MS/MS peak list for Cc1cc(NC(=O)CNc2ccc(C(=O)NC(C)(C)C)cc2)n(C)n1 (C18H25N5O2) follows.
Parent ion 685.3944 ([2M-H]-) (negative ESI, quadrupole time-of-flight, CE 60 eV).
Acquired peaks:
peak_mz	110.073	176.120	231.117	342.194
Relative intensity	0.35	0.04	0.06	1.00
CCS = 271.0
